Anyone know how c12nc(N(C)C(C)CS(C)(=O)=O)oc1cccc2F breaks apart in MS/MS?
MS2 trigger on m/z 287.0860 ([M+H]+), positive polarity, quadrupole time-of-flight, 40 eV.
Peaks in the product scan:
81.001 5 CH5O2S+
110.040 4 C6H5FN+
111.025 4
121.032 13 C4H9O2S+
137.027 3
138.035 7 C7H5FNO+
152.040 27
165.046 12 C8H6FN2O+
166.055 34
167.062 100 C8H8FN2O+
193.077 10 C10H10FN2O+
207.093 7 C11H12FN2O+
CCS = 157.6
